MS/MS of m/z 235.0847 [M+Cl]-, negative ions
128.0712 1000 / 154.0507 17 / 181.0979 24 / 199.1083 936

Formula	C9H16N2O3
Fragments	199.1083 C9H15N2O3-; 128.0712 C6H10NO2-
Smiles	CCNC(=O)NC1(C(=O)O)CCCC1
Instrument	Orbitrap ID-X
Collision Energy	stepped or merged NCE 15/20/60
